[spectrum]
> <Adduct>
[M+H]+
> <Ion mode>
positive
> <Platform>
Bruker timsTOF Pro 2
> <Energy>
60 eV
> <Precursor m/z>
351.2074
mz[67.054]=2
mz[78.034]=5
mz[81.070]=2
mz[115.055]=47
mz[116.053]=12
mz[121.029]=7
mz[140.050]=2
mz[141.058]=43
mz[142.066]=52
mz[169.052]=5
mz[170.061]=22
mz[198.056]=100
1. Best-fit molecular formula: C22H26N2O2
2. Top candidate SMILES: c1cc(Oc2cccnc2)ccc1C(=O)N1CCCC(C2CCC2)CC1
3. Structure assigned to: 4-cyclobutyl-1-[4-(pyridin-3-yloxy)benzoyl]azepane
